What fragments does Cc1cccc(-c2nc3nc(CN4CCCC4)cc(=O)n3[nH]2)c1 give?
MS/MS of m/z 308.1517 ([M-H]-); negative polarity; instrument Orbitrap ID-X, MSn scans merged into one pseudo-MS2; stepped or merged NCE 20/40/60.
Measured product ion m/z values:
238.0858 → 100 "C13H10N4O-" | 308.1516 → 61 "C17H18N5O-" | 183.0675 → 23 "C10H7N4-" | 199.0624 → 22 "C10H7N4O-" | 196.0753 → 11 "C11H8N4-" |
197.0830 → 6 "C11H9N4-" | 155.0615 → 5
